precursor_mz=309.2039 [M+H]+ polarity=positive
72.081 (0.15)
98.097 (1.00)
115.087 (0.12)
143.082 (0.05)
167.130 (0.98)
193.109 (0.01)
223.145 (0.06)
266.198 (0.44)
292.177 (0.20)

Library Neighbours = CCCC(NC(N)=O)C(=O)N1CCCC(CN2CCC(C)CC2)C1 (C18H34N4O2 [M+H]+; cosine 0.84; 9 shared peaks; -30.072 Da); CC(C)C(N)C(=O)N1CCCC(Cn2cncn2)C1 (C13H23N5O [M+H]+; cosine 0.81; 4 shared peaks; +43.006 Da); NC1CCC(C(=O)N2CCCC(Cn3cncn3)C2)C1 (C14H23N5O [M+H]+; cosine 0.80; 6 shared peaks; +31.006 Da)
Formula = C14H24N6O2
Neutral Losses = H3N (ammonia) to 292.177; CHNO (isocyanic acid) to 266.198
Smiles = C1CN(C(=O)C(CCC)NC(N)=O)CCC1Cn1cncn1
Instrument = Bruker timsTOF Pro 2
Collision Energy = 20/40/60 eV combined
Ccs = 169.9
